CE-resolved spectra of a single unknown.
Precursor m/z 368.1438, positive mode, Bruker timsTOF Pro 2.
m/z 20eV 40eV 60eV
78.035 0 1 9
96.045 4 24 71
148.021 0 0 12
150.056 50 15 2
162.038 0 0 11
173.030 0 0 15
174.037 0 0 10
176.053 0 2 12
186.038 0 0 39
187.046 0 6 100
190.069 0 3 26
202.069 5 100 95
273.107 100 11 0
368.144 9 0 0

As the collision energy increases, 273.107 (C15H17N2OS+) gives way to 187.046 (C11H9NS+) as the dominant ion.
Ion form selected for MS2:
[M+H]+
Determine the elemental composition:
C20H21N3O2S
What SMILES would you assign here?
O=C(CCn1ccccc1=O)N1CCCC(c2nc3ccccc3s2)C1
